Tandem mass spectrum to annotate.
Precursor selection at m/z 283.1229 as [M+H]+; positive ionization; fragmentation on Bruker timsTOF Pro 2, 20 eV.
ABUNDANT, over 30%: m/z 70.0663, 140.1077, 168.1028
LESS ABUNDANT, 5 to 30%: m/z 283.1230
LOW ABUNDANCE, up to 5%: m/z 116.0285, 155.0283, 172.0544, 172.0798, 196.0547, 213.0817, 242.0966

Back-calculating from [M+H]+, 283.1229 - 1.0073 yields a neutral mass of 282.1156 Da.
formula_candidates=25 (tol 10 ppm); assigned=C12H18N4O2S; error=+2.0 ppm; rdbe=6
Candidate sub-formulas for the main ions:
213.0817 C8H13N4OS+, loss of C4H6O
168.1028 C9H14NO2+, loss of C3H5N3S
140.1077 C8H14NO+, loss of C4H5N3OS
70.0663 C4H8N+, loss of C8H11N3O2S; pyrrolinium (proline/pyrrolidine immonium)
Formula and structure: C12H18N4O2S; CCCC(=O)N1CCCC1C(=O)Nc1nc(C)ns1
